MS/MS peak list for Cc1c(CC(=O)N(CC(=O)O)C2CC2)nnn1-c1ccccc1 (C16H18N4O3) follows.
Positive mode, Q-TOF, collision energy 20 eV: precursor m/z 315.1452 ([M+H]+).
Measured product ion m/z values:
114.056, 13 C5H8NO2+; 116.071, 11 C5H10NO2+; 144.082, 100; 172.077, 13; 200.083, 51 C11H10N3O+; 218.093, 31; 269.141, 50 C15H17N4O+; 315.146, 58 C16H19N4O3+
